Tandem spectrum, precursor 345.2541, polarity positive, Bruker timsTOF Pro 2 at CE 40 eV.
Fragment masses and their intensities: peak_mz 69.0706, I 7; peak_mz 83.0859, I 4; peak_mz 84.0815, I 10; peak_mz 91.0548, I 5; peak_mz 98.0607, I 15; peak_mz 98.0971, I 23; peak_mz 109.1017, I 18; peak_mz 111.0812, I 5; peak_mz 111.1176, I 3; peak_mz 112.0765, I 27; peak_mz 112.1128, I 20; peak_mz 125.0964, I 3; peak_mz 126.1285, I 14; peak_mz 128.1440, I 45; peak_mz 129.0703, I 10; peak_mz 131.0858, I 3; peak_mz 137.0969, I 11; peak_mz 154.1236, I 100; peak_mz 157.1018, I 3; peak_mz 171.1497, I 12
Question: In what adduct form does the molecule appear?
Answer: [M+H]+
Question: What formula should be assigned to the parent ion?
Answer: C21H33N2O2+
Question: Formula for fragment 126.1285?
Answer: C8H16N+
Question: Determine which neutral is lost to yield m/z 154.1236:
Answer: C12H17NO
Question: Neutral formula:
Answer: C21H32N2O2
Question: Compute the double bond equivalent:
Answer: 7
Question: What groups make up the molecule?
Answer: urea; benzene ring; pyrrolidine
Question: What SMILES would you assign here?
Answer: CC(C)CC1CCN(C(=O)NCC2(c3ccccc3)CCOCC2)C1
